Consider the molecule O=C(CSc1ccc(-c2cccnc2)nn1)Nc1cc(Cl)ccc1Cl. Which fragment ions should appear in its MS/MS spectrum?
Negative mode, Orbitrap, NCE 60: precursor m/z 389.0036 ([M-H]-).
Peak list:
188.0278:999 168.0557:323 56.9798:266[C2HS-] 159.9717:222[C6H4Cl2N-] 176.9330:192 126.9949:129 171.0667:128 173.0296:119 142.0656:88
